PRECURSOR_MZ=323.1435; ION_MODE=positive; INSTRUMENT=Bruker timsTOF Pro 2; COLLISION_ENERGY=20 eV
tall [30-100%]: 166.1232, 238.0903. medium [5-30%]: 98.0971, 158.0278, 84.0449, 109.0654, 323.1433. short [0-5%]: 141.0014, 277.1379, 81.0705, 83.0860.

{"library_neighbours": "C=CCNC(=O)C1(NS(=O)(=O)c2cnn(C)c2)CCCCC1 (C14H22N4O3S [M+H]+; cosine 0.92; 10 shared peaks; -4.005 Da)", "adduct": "[M+H]+", "formula": "C16H22N2O3S", "groups": "amide, sulfonamide, benzene ring", "smiles": "c1(S(=O)(=O)NC2(C(=O)NCC=C)CCCCC2)ccccc1"}
